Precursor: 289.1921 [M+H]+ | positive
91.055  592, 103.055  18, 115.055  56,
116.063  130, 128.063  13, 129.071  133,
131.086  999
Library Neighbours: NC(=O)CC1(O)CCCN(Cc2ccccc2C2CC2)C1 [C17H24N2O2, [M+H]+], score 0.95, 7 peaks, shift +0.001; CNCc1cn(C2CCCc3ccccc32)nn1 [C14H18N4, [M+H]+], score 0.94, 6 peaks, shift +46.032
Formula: C17H24N2O2
Groups: amide, alcohol, tertiary amine, benzene ring, piperidine
Smiles: CC(=Cc1ccccc1)CN1CCCC(O)(CC(N)=O)C1
Name: 2-[3-hydroxy-1-(2-methyl-3-phenylprop-2-en-1-yl)piperidin-3-yl]acetamide
Instrument: Bruker timsTOF Pro 2
Collision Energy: 40 eV
Ccs: 171.9
